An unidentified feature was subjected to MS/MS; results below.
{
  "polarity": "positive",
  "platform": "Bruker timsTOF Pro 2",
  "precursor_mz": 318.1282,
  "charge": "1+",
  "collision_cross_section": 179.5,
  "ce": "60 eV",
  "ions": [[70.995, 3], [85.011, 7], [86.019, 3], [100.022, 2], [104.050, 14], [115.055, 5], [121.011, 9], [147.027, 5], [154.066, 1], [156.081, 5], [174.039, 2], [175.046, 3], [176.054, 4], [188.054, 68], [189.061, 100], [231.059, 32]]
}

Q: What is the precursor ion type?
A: [M+H]+
Q: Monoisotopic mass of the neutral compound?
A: 317.1198
Q: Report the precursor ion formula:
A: C16H20N3O2S+
Q: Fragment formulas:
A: 231.059 C12H11N2OS+; 189.061 C11H11NS+; 188.054 C11H10NS+; 176.054 C10H10NS+
Q: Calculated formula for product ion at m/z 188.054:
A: C11H10NS+
Q: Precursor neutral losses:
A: C4H9NO (morpholine) to 231.059
Q: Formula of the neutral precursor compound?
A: C16H19N3O2S
Q: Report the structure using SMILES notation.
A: Cc1nc(-c2ccccc2)sc1CNC(=O)N1CCOCC1
